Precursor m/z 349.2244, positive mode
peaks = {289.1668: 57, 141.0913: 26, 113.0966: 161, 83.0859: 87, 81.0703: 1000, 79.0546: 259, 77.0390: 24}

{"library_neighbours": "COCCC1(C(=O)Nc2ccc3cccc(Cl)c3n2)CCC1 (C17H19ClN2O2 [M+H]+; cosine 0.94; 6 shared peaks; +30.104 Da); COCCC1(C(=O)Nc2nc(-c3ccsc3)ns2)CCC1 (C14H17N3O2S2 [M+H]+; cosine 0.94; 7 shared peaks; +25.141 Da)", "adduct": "[M+H]+", "neutral_mass": "348.2161", "formula": "C18H28N4O3", "fragments": "113.0966 C7H13O+; 81.0703 C6H9+; 79.0546 C6H7+", "rdbe": "7", "groups": "amide, methoxy, pyrrolidine, pyrazole", "smiles": "CNC(=O)C1CN(C(=O)C2(CCOC)CCC2)CC1c1cnn(C)c1", "instrument": "Bruker timsTOF Pro 2", "collision_energy": "40 eV", "ccs": "185.8"}
